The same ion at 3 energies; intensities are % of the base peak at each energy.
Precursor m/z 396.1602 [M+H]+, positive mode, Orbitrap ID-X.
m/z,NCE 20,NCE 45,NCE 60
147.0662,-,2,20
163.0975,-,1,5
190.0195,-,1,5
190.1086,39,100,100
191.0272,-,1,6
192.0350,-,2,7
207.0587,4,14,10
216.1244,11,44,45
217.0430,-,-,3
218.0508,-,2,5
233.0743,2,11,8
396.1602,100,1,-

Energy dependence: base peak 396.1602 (C19H22N7OS+) at low CE -> 190.1086 (C9H12N5+) at high CE.
Major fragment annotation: 233.0743 C12H13N2OS+; 216.1244 C11H14N5+; 207.0587 C10H11N2OS+; 190.1086 C9H12N5+; 147.0662 C7H7N4+
Formula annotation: C19H21N7OS
Any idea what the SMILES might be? COc1cccc2sc(N3CCN(c4nc(C)nc5c4cnn5C)CC3)nc12
